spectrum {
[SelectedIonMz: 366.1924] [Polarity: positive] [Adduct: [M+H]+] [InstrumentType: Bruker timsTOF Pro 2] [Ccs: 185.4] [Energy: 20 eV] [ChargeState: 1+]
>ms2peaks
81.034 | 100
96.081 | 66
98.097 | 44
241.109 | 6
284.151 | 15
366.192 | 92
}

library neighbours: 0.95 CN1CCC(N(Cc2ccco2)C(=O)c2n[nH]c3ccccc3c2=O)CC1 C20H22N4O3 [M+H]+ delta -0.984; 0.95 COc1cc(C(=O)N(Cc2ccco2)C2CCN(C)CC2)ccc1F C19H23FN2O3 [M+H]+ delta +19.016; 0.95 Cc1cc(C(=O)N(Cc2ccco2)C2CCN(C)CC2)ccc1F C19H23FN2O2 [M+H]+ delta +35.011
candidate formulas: C20H23N5O2 (-0.1 ppm), C12H25ClFN9O (-0.9 ppm), C9H26ClF2N9O2 (-4.1 ppm), C20H28FNO2S (+7.2 ppm); 39 CHNOPSFCl formulas within 10 ppm
formula: C20H23N5O2
smiles: CN1CCC(N(Cc2ccco2)C(=O)c2cccc(-n3cccn3)n2)CC1
